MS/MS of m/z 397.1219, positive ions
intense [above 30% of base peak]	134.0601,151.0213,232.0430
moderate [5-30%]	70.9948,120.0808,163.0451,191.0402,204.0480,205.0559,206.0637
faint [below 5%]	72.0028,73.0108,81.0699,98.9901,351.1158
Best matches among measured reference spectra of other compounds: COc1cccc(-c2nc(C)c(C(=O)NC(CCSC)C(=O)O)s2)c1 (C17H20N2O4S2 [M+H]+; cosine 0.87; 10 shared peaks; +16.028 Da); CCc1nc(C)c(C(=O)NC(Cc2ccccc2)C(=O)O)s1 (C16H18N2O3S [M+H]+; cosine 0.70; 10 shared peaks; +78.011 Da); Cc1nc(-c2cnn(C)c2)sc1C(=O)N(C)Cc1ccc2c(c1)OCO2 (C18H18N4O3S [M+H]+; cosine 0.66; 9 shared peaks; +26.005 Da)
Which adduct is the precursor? [M+H]+
Monoisotopic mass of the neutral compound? 396.1144
Neutral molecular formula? C21H20N2O4S
Exercise: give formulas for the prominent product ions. 232.0430 C12H10NO2S+; 206.0637 C11H12NOS+; 204.0480 C11H10NOS+; 191.0402 C10H9NOS+; 134.0601 C8H8NO+
What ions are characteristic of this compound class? 120.0808 = phenylalanine immonium
Can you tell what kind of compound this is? Carboxylic acids and derivatives / Amino acids, peptides, and analogues
Give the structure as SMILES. COc1cccc(-c2nc(C)c(C(=O)NC(Cc3ccccc3)C(=O)O)s2)c1
Which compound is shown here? EiM08-12838
Instrument: Orbitrap ID-X
Collision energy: 60% (normalized)
